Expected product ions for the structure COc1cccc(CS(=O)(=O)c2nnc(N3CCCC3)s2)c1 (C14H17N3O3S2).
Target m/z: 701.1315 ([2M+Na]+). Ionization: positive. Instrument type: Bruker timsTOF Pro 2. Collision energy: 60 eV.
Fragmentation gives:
91.0552 3 C7H7+
112.0763 22
119.0586 35
121.0654 100 C8H9O+
133.0649 5
205.1351 5
362.0606 85 C14H17N3NaO3S2+
Ion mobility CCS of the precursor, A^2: 250.9
